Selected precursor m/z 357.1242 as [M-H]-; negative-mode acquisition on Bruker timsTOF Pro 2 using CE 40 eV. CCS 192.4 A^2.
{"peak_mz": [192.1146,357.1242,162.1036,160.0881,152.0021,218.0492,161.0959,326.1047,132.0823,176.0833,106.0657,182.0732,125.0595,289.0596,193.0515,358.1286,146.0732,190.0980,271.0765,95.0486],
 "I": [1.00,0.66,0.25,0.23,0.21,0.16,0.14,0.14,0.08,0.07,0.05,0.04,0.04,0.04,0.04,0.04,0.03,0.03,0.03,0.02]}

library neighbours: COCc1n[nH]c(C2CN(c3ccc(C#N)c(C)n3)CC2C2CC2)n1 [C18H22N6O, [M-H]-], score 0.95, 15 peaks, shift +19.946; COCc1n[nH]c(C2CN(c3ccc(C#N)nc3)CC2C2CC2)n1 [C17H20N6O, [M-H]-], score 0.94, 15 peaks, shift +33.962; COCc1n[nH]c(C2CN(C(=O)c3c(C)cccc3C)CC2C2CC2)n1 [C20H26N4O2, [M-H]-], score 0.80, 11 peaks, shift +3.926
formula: C17H19ClN6O
fragments: 192.1146 C10H14N3O-; 162.1036 C9H12N3-; 160.0881 C9H10N3-
groups: methoxy, nitrile, pyridine, pyrrolidine, aryl chloride
smiles: COCc1n[nH]c(C2CN(c3ccc(Cl)c(C#N)n3)CC2C2CC2)n1
